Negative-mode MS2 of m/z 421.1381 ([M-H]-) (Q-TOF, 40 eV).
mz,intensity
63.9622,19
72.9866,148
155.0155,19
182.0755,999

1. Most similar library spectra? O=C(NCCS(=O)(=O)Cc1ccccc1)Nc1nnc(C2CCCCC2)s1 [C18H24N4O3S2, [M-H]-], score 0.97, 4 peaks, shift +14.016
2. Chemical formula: C19H26N4O3S2
3. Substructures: sulfone; urea; benzene ring
4. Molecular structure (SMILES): O=C(NCCCS(=O)(=O)Cc1ccccc1)Nc1nnc(C2CCCCC2)s1
5. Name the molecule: 3-(5-cyclohexyl-1,3,4-thiadiazol-2-yl)-1-(3-phenylmethanesulfonylpropyl)urea
